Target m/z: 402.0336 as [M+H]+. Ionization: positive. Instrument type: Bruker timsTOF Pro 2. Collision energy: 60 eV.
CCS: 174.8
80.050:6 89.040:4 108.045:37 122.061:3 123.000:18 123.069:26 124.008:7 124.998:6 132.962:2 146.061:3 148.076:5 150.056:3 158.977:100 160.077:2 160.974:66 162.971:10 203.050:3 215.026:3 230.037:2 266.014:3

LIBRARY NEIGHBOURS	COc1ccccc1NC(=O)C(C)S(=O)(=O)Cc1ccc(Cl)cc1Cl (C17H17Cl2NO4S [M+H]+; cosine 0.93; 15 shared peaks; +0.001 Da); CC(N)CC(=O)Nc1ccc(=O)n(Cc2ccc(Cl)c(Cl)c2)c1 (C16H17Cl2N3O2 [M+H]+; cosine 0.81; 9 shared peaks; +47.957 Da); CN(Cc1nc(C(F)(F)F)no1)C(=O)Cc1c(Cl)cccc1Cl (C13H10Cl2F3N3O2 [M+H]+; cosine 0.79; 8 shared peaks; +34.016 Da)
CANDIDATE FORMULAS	C10H14Cl2F5N5S (-1.0 ppm), C12H12Cl2F3N5O3 (-1.5 ppm), C17H17Cl2NO4S (+2.0 ppm), C17H10ClFN5O2P (+4.6 ppm); 224 CHNOPSFCl formulas within 10 ppm
FORMULA	C17H17Cl2NO4S
FRAGMENTS	158.977 C7H5Cl2+; 123.069 C7H9NO+; 108.045 C6H6NO+
GROUPS	amide, sulfone, methoxy, benzene ring, aryl chloride
SMILES	COc1ccccc1NC(=O)C(C)S(=O)(=O)Cc1ccc(Cl)c(Cl)c1
NAME	2-[(3,4-dichlorophenyl)methanesulfonyl]-N-(2-methoxyphenyl)propanamide
